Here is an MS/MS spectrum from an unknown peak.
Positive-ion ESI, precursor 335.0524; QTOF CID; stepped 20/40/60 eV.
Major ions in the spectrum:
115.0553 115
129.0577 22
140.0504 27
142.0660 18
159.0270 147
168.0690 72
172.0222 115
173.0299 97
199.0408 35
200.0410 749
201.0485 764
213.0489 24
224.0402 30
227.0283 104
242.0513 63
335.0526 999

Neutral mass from [M+H]+: 335.0524 - 1.0073 = 334.0451 Da.
Entry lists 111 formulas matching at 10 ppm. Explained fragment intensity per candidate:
C11H11FN2O9 +0.8 ppm, 100%
C15H14N2O3S2 +1.6 ppm, 100%
C12H7FN6O5 -3.2 ppm, 100%
Tie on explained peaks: C15H14N2O3S2 vs C11H11FN2O9. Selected C15H14N2O3S2 at +1.6 ppm, RDBE 10.
Interpreting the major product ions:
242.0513 C13H10N2OS+, loss of C2H5O2S
227.0283 C12H7N2OS+, loss of C3H8O2S
201.0485 C11H9N2S+, loss of C4H6O3S
Structural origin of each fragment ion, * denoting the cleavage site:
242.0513 *CC(=O)Nc1nc2c(ccc3ccccc32)s1
227.0283 *C(=O)Nc1nc2c(ccc3ccccc32)s1
201.0485 *Nc1nc2c(ccc3ccccc32)s1
It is 2-(ethanesulfonyl)-N-{naphtho[1,2-d][1,3]thiazol-2-yl}acetamide, C15H14N2O3S2; SMILES string O=C(CS(=O)(=O)CC)Nc1nc2c(ccc3ccccc32)s1.
